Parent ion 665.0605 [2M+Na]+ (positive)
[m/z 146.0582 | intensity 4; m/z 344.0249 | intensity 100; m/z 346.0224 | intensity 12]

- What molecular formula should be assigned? C12H11N5O2S2
- Deduced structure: O=S(=O)(c1cnc2ccsc2c1)N1CCCn2ncnc21
- Identified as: 4-{thieno[3,2-b]pyridine-6-sulfonyl}-4H,5H,6H,7H-[1,2,4]triazolo[1,5-a]pyrimidine
- MS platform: Bruker timsTOF Pro 2
- Energy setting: 40 eV
- Collision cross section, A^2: 242.9
